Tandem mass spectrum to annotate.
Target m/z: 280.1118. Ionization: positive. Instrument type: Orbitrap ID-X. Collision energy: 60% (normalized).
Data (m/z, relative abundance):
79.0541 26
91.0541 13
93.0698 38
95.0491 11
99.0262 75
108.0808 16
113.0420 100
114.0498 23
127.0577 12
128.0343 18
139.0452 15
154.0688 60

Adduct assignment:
[M+H]+
Deduce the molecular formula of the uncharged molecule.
C13H17N3O2S
Assigned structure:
n1c(C(C)(C)C)csc1CNC(=O)c1ncoc1C
